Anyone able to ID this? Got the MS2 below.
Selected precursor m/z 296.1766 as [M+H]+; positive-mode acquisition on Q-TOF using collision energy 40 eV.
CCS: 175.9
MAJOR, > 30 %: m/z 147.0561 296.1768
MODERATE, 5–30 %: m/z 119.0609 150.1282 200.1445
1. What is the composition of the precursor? C18H22N3O+
2. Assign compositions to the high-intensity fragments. 150.1282 C10H16N+, 147.0561 C8H7N2O+, 119.0609 C7H7N2+
3. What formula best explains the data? C18H21N3O
4. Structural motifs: amide; pyridine; pyrrolidine; imidazole
5. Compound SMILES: CC12CN(C(=O)c3ccc4nccn4c3)CC1C1CCC2C1
